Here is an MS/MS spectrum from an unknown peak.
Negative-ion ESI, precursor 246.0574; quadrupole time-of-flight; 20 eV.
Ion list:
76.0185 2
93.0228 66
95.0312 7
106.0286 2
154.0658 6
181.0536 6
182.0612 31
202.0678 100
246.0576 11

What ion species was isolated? [M-H]-. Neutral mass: 247.0645. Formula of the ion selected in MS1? C13H9FNO3-. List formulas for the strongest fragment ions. 202.0678 C12H9FNO-, 182.0612 C12H8NO-, 181.0536 C12H7NO-, 154.0658 C11H8N-, 95.0312 C6H4F-. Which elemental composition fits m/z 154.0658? C11H8N-. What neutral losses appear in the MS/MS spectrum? CO2 (carbon dioxide) to 202.0678. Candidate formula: C13H10FNO3. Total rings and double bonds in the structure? 9. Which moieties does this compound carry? carboxylic acid, benzene ring, pyridine, aryl fluoride. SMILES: O=C(O)c1ccc(OCc2ccccc2F)nc1. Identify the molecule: 6-[(2-fluorophenyl)methoxy]pyridine-3-carboxylic acid.
